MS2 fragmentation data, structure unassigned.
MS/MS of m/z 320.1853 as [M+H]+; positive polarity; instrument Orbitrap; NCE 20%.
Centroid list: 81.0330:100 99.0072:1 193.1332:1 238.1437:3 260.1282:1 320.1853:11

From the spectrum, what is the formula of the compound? C18H25NO4
Annotation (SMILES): C(C)COC(=O)C1C2C=CC3(CN(C4CCCCC4)C(=O)C13)O2
